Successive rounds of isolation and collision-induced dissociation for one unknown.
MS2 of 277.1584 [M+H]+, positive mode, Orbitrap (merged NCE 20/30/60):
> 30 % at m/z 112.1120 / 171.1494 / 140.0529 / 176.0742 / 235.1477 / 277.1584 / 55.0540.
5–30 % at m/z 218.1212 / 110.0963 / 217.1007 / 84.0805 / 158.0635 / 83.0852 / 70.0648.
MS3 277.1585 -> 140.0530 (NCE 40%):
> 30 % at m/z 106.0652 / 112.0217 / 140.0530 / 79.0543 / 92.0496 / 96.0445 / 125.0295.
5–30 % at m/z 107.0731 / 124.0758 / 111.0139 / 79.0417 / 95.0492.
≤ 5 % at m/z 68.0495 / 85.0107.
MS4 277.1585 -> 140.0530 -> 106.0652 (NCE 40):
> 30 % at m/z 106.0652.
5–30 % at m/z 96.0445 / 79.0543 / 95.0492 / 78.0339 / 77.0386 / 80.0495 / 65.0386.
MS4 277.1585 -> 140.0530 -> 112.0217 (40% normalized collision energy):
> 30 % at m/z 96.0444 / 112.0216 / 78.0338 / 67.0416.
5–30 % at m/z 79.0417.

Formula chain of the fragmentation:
C12H25N2O3S+ -(C5H15NO3)-> C7H10NS+ -(H2S)-> C7H8N+
C12H25N2O3S+ -(C5H15NO3)-> C7H10NS+ -(C2H4)-> C5H6NS+
Deduce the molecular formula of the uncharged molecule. C12H24N2O3S
Proposed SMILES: C1CN(S(=O)(=O)C(C)C)CC(CC)C1NC(C)=O
